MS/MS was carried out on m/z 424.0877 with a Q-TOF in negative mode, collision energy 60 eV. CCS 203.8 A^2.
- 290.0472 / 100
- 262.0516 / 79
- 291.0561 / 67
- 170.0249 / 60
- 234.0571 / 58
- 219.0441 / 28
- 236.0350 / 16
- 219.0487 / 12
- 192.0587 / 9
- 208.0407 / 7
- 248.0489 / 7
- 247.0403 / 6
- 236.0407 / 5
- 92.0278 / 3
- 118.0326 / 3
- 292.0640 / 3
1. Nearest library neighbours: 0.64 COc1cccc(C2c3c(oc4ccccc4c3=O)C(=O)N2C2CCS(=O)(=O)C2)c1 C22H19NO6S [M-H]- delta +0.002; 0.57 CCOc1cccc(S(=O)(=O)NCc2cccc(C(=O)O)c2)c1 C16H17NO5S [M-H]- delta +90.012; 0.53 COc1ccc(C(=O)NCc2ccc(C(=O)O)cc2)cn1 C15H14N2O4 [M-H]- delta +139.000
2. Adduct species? [M-H]-
3. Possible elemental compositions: C16H22Cl2F5NO2 (+0.5 ppm), C22H19NO6S (+3.9 ppm), C17H26Cl2NO5P (+5.7 ppm), C22H14F3N3O3 (-8.8 ppm), C14H26ClF2NO5S2 (+9.6 ppm); 233 CHNOPSFCl formulas within 10 ppm
4. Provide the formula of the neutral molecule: C22H19NO6S
5. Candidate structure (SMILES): COc1ccc(C2c3c(oc4ccccc4c3=O)C(=O)N2C2CCS(=O)(=O)C2)cc1
6. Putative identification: 2-(1,1-dioxo-1lambda6-thiolan-3-yl)-1-(4-methoxyphenyl)-1H,2H,3H,9H-chromeno[2,3-c]pyrrole-3,9-dione
